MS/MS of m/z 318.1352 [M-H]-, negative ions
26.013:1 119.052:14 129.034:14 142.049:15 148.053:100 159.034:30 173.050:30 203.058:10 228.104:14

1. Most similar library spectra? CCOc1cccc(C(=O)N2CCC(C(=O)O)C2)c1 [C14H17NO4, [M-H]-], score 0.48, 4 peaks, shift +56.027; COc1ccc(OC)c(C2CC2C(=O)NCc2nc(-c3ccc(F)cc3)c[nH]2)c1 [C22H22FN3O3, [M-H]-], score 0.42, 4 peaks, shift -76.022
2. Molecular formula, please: C17H21NO5
3. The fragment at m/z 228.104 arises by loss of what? C3H6O3
4. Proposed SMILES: C1c2cc(OC)ccc2OCC1C(=O)N1CCCC(C(=O)O)C1
5. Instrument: Bruker timsTOF Pro 2
6. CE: 60 eV
7. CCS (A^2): 184.5
